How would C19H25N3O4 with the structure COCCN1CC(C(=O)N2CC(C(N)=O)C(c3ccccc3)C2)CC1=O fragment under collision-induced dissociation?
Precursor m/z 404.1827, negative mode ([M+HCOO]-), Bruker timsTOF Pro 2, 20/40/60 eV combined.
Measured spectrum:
- weak, 0-5%: 315.170
- medium, 5-30%: 98.024; 160.076
- strong, 30-100%: 185.093; 358.177
Ion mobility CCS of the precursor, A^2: 210.6
